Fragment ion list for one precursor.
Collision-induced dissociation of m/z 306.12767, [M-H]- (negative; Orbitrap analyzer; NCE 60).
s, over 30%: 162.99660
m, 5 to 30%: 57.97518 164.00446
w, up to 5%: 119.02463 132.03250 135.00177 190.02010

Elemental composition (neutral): C15H21N3O2S
Structure, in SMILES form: CCOc1ccc2nc(SCCN3CCOCC3)[nH]c2c1
What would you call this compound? Fabomotizole
